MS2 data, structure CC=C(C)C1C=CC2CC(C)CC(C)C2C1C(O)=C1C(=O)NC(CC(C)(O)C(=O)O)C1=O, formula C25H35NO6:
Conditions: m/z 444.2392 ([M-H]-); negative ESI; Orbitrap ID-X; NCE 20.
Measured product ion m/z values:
87.009 28 C3H3O3-
138.056 4 C7H8NO2-
158.046 6 C6H8NO4-
340.190 2 C21H26NO3-
400.248 9 C24H34NO4-
426.227 9 C25H32NO5-
444.237 100 C25H34NO6-
